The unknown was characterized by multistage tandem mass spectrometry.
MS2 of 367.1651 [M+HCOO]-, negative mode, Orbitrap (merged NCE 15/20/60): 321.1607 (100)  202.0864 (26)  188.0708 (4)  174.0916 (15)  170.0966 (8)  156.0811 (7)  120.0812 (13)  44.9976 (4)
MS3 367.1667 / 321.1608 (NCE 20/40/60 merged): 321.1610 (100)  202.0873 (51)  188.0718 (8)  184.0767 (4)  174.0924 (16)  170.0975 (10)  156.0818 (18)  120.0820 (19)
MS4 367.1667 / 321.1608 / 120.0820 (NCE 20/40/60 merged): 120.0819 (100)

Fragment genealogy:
C21H23N2O4-, minus CH2O2 gives C20H21N2O2-, minus C12H11NO2 gives C8H10N-
- Suggest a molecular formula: C20H22N2O2
- Proposed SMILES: Cc1cccc(C)c1NC(=O)C1CC(=O)N(Cc2ccccc2)C1
